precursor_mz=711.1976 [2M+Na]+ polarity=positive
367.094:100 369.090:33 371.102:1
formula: C17H17ClN4O2
instrument: Bruker timsTOF Pro 2
collision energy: 40 eV
ccs: 251.2
